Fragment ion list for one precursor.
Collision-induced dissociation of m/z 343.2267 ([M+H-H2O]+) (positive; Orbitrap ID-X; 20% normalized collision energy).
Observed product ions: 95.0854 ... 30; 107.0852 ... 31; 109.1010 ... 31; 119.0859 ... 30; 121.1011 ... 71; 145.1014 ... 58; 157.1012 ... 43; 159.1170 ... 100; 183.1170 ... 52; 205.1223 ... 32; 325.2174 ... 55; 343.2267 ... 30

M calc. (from [M+H-H2O]+): 343.2267 + 17.0033 = 360.2300 Da
5 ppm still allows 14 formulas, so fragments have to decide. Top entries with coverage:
C22H32O4 -0.2 ppm, 100%
C20H34F2OS +0.4 ppm, 66%
C15H32N6O2S -2.1 ppm, 82%
C16H33N4O3P +2.7 ppm, 72%
C15H29FN6O3 +4.1 ppm, 72%
Chosen: C22H32O4. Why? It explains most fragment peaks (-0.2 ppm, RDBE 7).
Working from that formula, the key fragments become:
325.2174 C22H29O2+, loss of water (H2O)
205.1223 C13H17O2+, loss of C9H14O
183.1170 C14H15+, loss of C8H16O3
159.1170 C12H15+, loss of C10H16O3
157.1012 C12H13+, loss of C10H18O3
145.1014 C11H13+, loss of C11H18O3
121.1011 C9H13+, loss of C13H18O3
Cleaved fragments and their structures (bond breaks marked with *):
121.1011 *C=CC(*)C(C)CC#CC
Top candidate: Iloprost, C22H32O4, SMILES CC#CCC(C)C(O)C=CC1C(O)CC2CC(=CCCCC(=O)O)CC21
Alternative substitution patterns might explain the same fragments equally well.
